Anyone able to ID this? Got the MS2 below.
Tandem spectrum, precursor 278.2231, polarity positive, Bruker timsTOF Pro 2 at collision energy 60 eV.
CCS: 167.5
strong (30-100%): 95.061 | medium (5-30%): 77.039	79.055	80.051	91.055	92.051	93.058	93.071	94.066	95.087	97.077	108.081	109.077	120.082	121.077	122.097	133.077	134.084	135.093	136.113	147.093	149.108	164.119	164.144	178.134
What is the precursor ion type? [M+H]+. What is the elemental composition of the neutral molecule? C16H27N3O. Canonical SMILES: Cc1cc(C2CCCN(CC3(O)CCCCC3)C2)n[nH]1. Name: 1-{[3-(5-methyl-1H-pyrazol-3-yl)piperidin-1-yl]methyl}cyclohexan-1-ol.
